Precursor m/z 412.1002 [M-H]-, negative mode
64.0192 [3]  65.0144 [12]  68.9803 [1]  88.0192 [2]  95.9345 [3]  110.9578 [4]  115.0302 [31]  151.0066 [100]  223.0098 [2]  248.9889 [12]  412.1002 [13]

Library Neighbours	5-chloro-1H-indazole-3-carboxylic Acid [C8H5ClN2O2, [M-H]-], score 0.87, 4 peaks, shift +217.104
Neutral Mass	413.1077
Formula	C20H20ClN5OS
Precursor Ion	C20H19ClN5OS-
Rdbe	13
Smiles	O=C(Cc1csc(Nc2cccc(Cl)c2)n1)N1CCN(c2ccccn2)CC1
Instrument	Orbitrap ID-X, MSn scans merged into one pseudo-MS2
Collision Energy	NCE 20/40/45/60 merged
